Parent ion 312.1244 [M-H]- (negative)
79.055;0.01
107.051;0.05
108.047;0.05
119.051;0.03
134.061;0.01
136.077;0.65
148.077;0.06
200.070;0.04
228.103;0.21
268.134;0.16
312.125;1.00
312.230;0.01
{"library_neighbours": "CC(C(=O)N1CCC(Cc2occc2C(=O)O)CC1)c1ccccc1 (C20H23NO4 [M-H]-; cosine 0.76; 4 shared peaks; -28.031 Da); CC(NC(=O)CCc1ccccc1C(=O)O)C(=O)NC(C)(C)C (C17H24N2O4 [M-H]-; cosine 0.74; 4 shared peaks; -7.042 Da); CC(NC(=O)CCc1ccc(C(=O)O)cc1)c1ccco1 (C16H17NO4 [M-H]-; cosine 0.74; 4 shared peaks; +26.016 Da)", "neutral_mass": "313.1314", "formula": "C18H19NO4", "precursor_ion": "C18H18NO4-", "fragments": "268.134 C17H18NO2-; 228.103 C14H14NO2-; 200.070 C12H10NO2-; 148.077 C9H10NO-; 136.077 C8H10NO-; 108.047 C6H6NO-; 107.051 C7H7O-", "rdbe": "10", "groups": "carboxylic acid; amide; benzene ring; pyrrolidine; furan", "smiles": "O=C(O)c1ccc(CCC(=O)N2CCCC2c2ccco2)cc1", "instrument": "Bruker timsTOF Pro 2", "collision_energy": "20/40/60 eV combined", "ccs": "180.2"}
